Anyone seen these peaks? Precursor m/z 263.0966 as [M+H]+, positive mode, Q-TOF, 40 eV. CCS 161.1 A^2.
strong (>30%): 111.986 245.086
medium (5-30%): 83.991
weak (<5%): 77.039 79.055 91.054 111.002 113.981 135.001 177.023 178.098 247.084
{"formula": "C12H14N4OS", "smiles": "O=C(Nc1cc(C2CCCC2)[nH]n1)c1cscn1"}
